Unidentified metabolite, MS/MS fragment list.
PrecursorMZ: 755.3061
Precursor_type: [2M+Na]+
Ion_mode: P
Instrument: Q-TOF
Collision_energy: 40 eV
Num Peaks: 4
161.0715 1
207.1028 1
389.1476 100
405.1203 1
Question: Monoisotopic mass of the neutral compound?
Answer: 366.1580
Question: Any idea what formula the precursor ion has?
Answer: C42H44N4NaO8+
Question: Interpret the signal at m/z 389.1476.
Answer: C21H22N2NaO4+
Question: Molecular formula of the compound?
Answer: C21H22N2O4
Question: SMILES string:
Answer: COC(=O)CC(C)(NC(=O)c1cc2ccccc2[nH]1)c1cccc(OC)c1
